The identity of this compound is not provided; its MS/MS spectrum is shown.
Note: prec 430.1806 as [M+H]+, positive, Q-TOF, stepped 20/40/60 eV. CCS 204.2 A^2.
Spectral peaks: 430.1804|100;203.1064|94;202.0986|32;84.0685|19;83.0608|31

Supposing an [M+H]+ ion, M works out to 430.1806 - 1.0073 = 429.1733 Da.
Of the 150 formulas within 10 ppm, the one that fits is C22H27N3O4S (+2.6 ppm, RDBE 11).
Taking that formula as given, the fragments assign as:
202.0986 C11H12N3O+, loss of C11H16O3S
84.0685 C4H8N2+, loss of C18H20NO4S
83.0608 C4H7N2+, loss of C18H21NO4S
Rough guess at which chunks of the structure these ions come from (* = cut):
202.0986 *Nc1c(C)n(C)n(-c2ccccc2)c1=O
With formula C22H27N3O4S, the structure that explains the spectrum is COc1cc(C)c(C(C)C)cc1S(=O)(=O)Nc1c(C)n(C)n(-c2ccccc2)c1=O.
